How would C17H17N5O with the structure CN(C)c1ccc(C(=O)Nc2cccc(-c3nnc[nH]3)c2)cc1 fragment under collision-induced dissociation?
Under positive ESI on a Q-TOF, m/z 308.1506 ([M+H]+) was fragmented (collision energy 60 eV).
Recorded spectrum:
148.0763 100 C9H10NO+
105.0575 69 C7H7N+
77.0392 65 C6H5+
120.0812 46 C8H10N+
91.0549 44 C7H7+
104.0499 33 C7H6N+
79.0550 32 C6H7+
118.0655 17 C8H8N+
93.0705 15
106.0649 10 C7H8N+
119.0730 10 C8H9N+
92.0628 10
103.0551 9 C8H7+
80.0502 7
92.0503 6 C6H6N+
93.0581 4 C6H7N+
107.0737 4 C7H9N+
117.0452 4 C7H5N2+
78.0343 3
90.0346 2 C6H4N+
CCS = 179.2
